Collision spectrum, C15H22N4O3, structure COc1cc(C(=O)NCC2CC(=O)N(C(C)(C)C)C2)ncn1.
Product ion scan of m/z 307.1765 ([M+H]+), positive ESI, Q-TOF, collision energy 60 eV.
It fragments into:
|| Ion m/z || INTENSITY || Annotation ||
|| 176.0827 || 100 || C9H10N3O+ ||
|| 109.0399 || 58 || C5H5N2O+ ||
|| 82.0288 || 27 || C4H4NO+ ||
|| 135.0560 || 24 ||  ||
|| 150.0668 || 19 || C7H8N3O+ ||
|| 161.0722 || 17 || C9H9N2O+ ||
|| 137.0352 || 12 || C6H5N2O2+ ||
|| 98.0598 || 11 || C5H8NO+ ||
|| 108.0315 || 11 || C5H4N2O+ ||
|| 204.0780 || 10 || C10H10N3O2+ ||
|| 80.0497 || 10 || C5H6N+ ||
|| 147.0557 || 10 || C8H7N2O+ ||
|| 149.0701 || 8 ||  ||
|| 107.0603 || 8 ||  ||
|| 188.0817 || 7 || C10H10N3O+ ||
Ion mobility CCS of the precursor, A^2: 168.2
